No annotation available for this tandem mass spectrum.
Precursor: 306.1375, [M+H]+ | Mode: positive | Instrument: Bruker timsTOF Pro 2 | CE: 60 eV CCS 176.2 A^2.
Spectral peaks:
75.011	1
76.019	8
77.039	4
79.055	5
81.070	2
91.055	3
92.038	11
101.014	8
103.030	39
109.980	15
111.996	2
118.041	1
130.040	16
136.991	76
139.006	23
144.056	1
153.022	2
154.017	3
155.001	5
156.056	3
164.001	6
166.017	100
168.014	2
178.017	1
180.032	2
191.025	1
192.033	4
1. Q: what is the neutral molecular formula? C16H20ClN3O
2. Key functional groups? nitrile; pyridine; piperidine; aryl chloride
3. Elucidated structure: c1nc(N2CCC(C3CCCOC3)CC2)c(Cl)cc1C#N
